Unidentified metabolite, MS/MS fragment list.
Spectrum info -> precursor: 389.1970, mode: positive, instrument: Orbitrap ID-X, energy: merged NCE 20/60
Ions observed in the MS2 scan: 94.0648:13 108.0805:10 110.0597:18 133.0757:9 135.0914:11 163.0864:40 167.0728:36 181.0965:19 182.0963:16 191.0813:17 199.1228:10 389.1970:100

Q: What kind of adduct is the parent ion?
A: [M+H]+
Q: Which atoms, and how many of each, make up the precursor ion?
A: C23H25N4O2+
Q: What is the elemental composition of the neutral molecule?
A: C23H24N4O2
Q: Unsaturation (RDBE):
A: 14
Q: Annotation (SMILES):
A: c1ncc(N2CCOCC2)cc1C(=O)Nc1cc(Cc2ccccn2)ccc1C
